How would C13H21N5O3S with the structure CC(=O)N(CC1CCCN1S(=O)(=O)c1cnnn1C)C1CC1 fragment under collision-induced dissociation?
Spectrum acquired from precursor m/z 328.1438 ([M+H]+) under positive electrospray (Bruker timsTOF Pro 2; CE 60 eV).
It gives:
large (>30%): [84.081 [C5H10N+], 126.092 [C7H12NO+]]
medium (5-30%): [80.050 [C5H6N+], 82.041 [C3H4N3+], 82.066 [C5H8N+], 94.067 [C6H8N+], 118.032 [C4H8NOS+], 122.097 [C8H12N+], 165.141]
small (<5%): [85.053, 96.081 [C6H10N+], 113.085]
Ion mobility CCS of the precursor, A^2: 168.8
